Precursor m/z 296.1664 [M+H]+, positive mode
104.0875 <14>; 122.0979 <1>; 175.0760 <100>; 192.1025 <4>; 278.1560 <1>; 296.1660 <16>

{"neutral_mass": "295.1584", "formula": "C16H22FNO3", "smiles": "CC(CO)(CCF)NC(=O)c1cccc2c1OC(C)(C)C2", "instrument": "Bruker timsTOF Pro 2", "collision_energy": "20 eV", "ccs": "167.0"}
